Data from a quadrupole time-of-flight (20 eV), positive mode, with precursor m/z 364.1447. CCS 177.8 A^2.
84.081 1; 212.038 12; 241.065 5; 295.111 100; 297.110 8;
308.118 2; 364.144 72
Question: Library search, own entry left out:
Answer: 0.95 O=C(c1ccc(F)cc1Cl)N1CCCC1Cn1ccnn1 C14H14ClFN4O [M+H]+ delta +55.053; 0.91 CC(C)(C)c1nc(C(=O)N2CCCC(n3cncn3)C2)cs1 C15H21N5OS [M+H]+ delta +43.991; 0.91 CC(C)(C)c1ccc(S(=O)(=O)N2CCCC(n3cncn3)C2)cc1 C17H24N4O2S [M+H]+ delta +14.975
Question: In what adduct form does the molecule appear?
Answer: [M+H]+
Question: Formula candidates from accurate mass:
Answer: C9H27ClN7O2PS (+0.3 ppm), C21H18FN3O2 (-2.4 ppm), C16H21N5O3S (+2.5 ppm); 85 CHNOPSFCl formulas within 10 ppm
Question: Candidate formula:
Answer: C16H21N5O3S
Question: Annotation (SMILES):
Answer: CCC(=O)Nc1ccc(S(=O)(=O)N2CCCC(n3cncn3)C2)cc1
